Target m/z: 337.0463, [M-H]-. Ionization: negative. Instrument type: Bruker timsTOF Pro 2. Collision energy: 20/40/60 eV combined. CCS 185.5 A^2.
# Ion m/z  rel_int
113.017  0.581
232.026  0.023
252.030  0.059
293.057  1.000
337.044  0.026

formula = C15H12F2N2O3S
rdbe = 10
smiles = O=C(O)c1csc(CNC(=O)C2CC2c2ccc(F)cc2F)n1
